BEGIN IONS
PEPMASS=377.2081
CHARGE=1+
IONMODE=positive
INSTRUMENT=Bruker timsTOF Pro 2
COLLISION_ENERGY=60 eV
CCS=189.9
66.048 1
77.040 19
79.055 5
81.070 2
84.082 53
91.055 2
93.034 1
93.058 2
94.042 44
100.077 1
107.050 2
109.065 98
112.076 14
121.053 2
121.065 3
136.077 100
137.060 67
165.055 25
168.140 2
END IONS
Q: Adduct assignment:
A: [M+H]+
Q: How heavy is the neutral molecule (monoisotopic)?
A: 376.1998
Q: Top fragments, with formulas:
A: 137.060 C8H9O2+, 136.077 C8H10NO+, 109.065 C7H9O+
Q: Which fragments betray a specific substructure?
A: 84.082 = tetrahydropyridinium (piperidine type), 77.040 = phenyl
Q: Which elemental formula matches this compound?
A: C20H28N2O5
Q: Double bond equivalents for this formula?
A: 8
Q: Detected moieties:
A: carboxylic acid, amide, methoxy, benzene ring, piperidine
Q: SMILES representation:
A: COc1ccc(C(NC(=O)C2CCCN(C(=O)C(C)(C)C)C2)C(=O)O)cc1
Q: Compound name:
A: 2-{[1-(2,2-dimethylpropanoyl)piperidin-3-yl]formamido}-2-(4-methoxyphenyl)acetic acid
